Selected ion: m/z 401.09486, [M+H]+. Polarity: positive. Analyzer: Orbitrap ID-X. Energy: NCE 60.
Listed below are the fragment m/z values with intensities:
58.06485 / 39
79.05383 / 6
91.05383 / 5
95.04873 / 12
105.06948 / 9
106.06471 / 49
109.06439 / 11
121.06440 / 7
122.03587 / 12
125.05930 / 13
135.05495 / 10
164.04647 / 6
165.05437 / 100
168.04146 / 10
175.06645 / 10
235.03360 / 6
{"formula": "C20H17FN2O4S", "smiles": "n1ccn(-c2cccc(F)c2)c(=O)c1SCC(=O)c1cc(OC)ccc1OC"}
